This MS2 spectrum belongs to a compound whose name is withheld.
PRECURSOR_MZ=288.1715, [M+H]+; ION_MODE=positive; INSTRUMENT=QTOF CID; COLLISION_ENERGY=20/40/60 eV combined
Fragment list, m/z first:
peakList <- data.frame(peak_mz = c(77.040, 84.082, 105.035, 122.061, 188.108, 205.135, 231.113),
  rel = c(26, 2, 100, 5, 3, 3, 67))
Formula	C16H21N3O2
Smiles	O=C(NC1CCN(C(=O)NC2CC2)CC1)c1ccccc1
